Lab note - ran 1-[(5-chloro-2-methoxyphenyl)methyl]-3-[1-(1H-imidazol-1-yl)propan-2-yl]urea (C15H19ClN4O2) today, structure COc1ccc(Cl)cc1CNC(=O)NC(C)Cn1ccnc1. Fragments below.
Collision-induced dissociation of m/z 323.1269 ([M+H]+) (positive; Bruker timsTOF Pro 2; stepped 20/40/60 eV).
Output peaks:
-----
89.039, 15% (C7H5+)
91.054, 10% (C7H7+)
125.016, 87% (C7H6Cl+)
155.027, 74% (C8H8ClO+)
255.090, 100% (C12H16ClN2O2+)
-----
